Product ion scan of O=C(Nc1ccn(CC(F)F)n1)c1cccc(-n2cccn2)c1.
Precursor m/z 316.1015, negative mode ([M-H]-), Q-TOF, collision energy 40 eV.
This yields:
m/z = 67.031; height = 38
m/z = 105.033; height = 6
m/z = 108.021; height = 100
m/z = 132.020; height = 28
m/z = 143.062; height = 56
m/z = 152.027; height = 12
m/z = 172.032; height = 18
m/z = 211.064; height = 5
m/z = 250.073; height = 69
m/z = 252.087; height = 5
m/z = 296.095; height = 7
